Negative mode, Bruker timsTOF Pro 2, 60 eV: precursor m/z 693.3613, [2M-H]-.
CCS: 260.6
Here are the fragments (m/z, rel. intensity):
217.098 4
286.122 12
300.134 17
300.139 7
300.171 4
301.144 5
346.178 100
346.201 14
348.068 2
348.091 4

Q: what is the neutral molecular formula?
C18H25N3O4
Resolved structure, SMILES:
COc1ccccc1N1CCC(NC(=O)C2CCC(C(=O)O)N2)CC1
